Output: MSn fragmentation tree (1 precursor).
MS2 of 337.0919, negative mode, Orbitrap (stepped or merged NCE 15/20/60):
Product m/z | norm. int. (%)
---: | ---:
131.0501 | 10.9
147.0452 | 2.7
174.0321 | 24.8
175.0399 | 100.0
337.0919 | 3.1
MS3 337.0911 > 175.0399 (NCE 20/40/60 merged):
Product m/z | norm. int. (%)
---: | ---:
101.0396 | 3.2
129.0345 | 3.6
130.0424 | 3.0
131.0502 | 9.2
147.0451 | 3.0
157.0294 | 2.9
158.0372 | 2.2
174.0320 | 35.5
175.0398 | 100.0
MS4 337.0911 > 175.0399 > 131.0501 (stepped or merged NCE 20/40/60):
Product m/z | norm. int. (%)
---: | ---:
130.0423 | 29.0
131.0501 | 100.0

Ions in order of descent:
C16H17O8- -(C6H10O5)-> C10H7O3- -(CO2)-> C9H7O-
1. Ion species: [M-H]-
2. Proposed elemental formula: C16H18O8
3. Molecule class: Organooxygen compounds / Carbohydrates and carbohydrate conjugates
4. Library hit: alpha-Hydrojuglone 4-glucoside
5. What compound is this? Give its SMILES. OCC1OC(Oc2ccc(O)c3cccc(O)c23)C(O)C(O)C1O
6. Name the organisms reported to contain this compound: Juglans regia, Juglans mandshurica
